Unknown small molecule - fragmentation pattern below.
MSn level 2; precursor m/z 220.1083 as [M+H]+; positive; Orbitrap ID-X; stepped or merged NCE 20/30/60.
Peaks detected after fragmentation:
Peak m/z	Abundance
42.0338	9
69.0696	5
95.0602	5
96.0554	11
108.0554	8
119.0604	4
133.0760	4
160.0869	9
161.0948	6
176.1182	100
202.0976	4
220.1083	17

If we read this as [M+H]+, the neutral should be 220.1083 - 1.0073 = 219.1010 Da.
5 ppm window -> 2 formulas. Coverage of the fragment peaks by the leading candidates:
C11H13N3O2 +1.1 ppm, 100%
C8H14FN3O3 -4.1 ppm, 18%
Fragment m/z 176.1182 (C10H14N3+) is derivable from C11H13N3O2 only; C8H14FN3O3 lacks the atoms for it.
Assigned: C11H13N3O2; ppm error +1.1; rings + double bonds 7.
Fragments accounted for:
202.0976 C11H12N3O+, loss of water (H2O)
176.1182 C10H14N3+, loss of carbon dioxide (CO2)
161.0948 C9H11N3+, loss of C2H3O2
160.0869 C9H10N3+, loss of C2H4O2
With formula C11H13N3O2, the structure that explains the spectrum is Cc1cc(C(=O)O)c(C)n1-c1cnn(C)c1.
